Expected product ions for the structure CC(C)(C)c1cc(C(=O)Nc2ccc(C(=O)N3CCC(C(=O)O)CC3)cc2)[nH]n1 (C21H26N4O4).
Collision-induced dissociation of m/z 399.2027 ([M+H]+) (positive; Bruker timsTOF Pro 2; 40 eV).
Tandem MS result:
Tall: m/z 120.045 [C7H6NO+],151.087 [C8H11N2O+],270.124 [C15H16N3O2+]
Medium: m/z 249.124 [C13H17N2O3+]
